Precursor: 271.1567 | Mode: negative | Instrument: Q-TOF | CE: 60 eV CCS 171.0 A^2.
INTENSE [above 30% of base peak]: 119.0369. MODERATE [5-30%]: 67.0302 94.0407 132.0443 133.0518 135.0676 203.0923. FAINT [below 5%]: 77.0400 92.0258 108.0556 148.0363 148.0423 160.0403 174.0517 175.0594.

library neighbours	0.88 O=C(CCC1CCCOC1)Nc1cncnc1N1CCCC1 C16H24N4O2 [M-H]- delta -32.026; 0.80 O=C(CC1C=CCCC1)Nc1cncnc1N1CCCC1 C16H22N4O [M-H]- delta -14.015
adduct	[M-H]-
candidate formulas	C15H20N4O (+1.0 ppm), C15H28S2 (+2.7 ppm), C14H25ClN2O (-5.7 ppm), C10H20F4N4 (+5.8 ppm), C14H24O5 (+5.9 ppm); 10 CHNOPSFCl formulas within 10 ppm
formula	C15H20N4O
fragments	203.0923 C10H11N4O-, 135.0676 C6H7N4-, 133.0518 C6H5N4-, 119.0369 C5H3N4-, 94.0407 C4H4N3-
smiles	C#CCCCCC(=O)Nc1cncnc1N1CCCC1
